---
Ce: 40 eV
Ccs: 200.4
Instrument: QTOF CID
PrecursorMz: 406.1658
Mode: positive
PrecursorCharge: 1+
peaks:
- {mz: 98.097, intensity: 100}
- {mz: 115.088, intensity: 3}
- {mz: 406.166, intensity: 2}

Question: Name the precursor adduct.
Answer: [M+Na]+
Question: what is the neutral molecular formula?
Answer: C20H22FN5O2
Question: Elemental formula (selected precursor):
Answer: C20H22FN5NaO2+
Question: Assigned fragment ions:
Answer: 98.097 C6H12N+
Question: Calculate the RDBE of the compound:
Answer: 12
Question: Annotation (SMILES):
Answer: Cn1cc(-c2nc(C3CCCCCN3C(=O)Cc3cccc(F)c3)no2)cn1
